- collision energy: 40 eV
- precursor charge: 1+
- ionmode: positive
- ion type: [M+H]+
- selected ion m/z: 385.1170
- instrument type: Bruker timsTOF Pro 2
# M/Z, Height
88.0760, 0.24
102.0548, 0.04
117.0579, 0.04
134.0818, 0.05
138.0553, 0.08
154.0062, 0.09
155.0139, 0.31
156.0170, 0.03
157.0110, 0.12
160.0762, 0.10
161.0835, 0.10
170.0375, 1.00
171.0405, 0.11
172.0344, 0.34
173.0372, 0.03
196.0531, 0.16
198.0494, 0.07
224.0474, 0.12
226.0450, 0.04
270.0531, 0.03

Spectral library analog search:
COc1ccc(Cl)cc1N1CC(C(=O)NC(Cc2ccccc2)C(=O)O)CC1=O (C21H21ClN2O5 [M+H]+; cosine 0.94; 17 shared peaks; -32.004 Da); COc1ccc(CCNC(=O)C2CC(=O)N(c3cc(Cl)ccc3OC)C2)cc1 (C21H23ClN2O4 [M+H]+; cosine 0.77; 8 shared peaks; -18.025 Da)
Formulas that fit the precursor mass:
C17H21ClN2O6 (+2.4 ppm), C12H22Cl2F4N4O (-2.5 ppm), C8H17F5N8O2S (-4.7 ppm); 158 CHNOPSFCl formulas within 10 ppm
Formula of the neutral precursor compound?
C17H21ClN2O6
Main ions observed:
224.0474 C11H11ClNO2+, 196.0531 C10H11ClNO+, 170.0375 C8H9ClNO+, 160.0762 C10H10NO+, 88.0760 C4H10NO+
What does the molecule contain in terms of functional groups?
carboxylic acid, amide, lactam, methoxy, benzene ring, aryl chloride
SMILES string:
COCC(C)(NC(=O)C1CC(=O)N(c2cc(Cl)ccc2OC)C1)C(=O)O
